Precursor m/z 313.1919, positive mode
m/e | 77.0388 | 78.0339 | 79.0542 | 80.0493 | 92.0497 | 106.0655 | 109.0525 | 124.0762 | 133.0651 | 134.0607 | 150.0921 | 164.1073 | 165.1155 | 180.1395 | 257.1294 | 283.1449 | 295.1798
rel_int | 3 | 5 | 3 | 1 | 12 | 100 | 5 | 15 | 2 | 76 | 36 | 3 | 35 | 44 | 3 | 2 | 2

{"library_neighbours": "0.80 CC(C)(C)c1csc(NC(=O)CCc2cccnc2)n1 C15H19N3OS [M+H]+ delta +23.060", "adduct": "[M+H]+", "candidate_formulas": "C14H27F3N2S (-0.3 ppm), C12H24N8S (+0.5 ppm), C19H24N2O2 (+2.7 ppm), C16H28ClF3 (+4.7 ppm), C11H28N4O4S (+4.8 ppm); 25 CHNOPSFCl formulas within 10 ppm", "formula": "C19H24N2O2", "diagnostic_ions": "77.0388 = phenyl", "smiles": "O=C(CCc1cccnc1)Nc1cc(C(C)(C)C)ccc1OC", "name": "N-(5-tert-butyl-2-methoxyphenyl)-3-(pyridin-3-yl)propanamide", "instrument": "Bruker timsTOF Pro 2", "collision_energy": "40 eV", "ccs": "188.7"}
